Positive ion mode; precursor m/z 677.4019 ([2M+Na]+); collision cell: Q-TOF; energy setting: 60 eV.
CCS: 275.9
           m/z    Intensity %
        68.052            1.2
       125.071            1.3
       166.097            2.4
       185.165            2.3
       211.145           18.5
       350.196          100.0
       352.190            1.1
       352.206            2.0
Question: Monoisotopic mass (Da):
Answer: 327.2059
Question: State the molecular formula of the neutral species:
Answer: C18H25N5O
Question: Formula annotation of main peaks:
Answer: 350.196 C18H25N5NaO+
Question: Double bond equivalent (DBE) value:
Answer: 9
Question: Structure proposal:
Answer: Cc1c(C(=O)NCc2ncccc2N(C)C)cnn1C1CCCC1
